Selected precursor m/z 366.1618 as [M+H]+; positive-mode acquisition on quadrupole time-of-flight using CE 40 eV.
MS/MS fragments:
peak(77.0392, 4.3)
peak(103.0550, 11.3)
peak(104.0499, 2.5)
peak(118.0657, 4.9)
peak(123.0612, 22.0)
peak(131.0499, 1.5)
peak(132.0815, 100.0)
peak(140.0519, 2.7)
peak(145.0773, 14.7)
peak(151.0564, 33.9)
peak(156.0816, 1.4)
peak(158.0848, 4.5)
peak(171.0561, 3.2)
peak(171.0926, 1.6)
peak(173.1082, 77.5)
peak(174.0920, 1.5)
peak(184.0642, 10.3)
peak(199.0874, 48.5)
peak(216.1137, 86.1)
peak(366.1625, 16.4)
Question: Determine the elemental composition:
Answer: C21H20FN3O2
Question: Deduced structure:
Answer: c1cccc(-n2ncc(C(=O)NC3CCOc4c(F)cccc43)c2CC)c1
